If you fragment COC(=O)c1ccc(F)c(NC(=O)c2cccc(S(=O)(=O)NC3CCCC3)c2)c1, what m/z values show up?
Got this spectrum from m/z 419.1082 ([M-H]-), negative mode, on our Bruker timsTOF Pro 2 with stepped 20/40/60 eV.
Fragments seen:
S >30%: [399.103]
M 5-30%: [335.141; 419.109; 299.027; 267.079; 176.036]
W <5%: [333.126; 271.031; 212.018; 240.013; 252.067; 239.060]
